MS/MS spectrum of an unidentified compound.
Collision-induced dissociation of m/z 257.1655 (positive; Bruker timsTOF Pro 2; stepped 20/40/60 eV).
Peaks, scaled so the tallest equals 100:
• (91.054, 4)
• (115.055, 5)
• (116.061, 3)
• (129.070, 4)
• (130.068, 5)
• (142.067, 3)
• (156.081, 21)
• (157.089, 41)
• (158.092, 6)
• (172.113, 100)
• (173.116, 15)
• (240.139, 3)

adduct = [M+H]+
formula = C16H20N2O
smiles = Cc1cccc2c(CCNC(=O)C3CC3)cn(C)c12
